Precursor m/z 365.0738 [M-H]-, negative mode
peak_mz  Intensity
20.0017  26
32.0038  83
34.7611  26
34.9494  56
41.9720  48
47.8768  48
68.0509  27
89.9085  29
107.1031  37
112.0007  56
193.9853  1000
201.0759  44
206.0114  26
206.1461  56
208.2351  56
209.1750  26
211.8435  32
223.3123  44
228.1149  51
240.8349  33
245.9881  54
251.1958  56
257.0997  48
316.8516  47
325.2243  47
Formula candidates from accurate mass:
C17H16ClF5O (+0.3 ppm), C13H22Cl2F2O5 (-0.4 ppm), C11H18ClF3N2O6 (+1.4 ppm), C17H19ClN2O3S (+1.6 ppm), C18H11F5N2O (+5.3 ppm); 153 CHNOPSFCl formulas within 10 ppm
What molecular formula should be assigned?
C17H19ClN2O3S
Functional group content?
carboxylic acid; secondary amine; benzene ring; thiazole; aryl chloride
Annotated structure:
O=C(O)CC1(NCc2nc(-c3cccc(Cl)c3)cs2)CCOCC1
Which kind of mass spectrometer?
Bruker timsTOF Pro 2
Which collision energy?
40 eV
Collision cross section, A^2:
205.7
